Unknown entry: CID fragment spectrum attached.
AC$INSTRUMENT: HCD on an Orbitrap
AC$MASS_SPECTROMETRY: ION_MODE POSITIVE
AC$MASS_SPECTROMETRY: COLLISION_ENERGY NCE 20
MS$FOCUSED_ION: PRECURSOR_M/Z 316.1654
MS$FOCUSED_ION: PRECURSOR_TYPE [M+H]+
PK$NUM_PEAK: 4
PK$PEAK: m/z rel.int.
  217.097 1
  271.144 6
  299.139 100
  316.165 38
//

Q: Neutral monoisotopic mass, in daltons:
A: 315.1583
Q: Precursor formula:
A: C17H22N3O3+
Q: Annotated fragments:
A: 299.139 C17H19N2O3+, 271.144 C16H19N2O2+
Q: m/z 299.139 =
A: C17H19N2O3+
Q: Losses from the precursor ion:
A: H3N (ammonia) to 299.139; CH3NO (formamide (or NH3 + CO)) to 271.144
Q: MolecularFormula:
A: C17H21N3O3
Q: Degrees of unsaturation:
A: 9
Q: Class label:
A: Amino acids, peptides, and analogues
Q: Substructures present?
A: amide, imide, tertiary amine, benzene ring, piperidine
Q: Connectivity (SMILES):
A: NC(=O)C1CCN(C2CC(=O)N(Cc3ccccc3)C2=O)CC1
